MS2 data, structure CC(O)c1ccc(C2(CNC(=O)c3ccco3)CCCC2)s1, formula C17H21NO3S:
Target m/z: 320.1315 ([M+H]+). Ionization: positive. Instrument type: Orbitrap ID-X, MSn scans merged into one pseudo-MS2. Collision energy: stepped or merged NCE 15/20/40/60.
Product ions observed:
s, > 30 % | 65.0385 / 92.0162 / 93.0334 / 160.0790 / 161.0596
m, 5–30 % | 41.0386 / 46.9950 / 55.0179 / 67.0542 / 69.0698 / 77.0384 / 79.0541 / 95.0490 / 103.0541 / 105.0698 / 110.0600 / 115.0551 / 133.0647 / 184.0428 / 252.1057
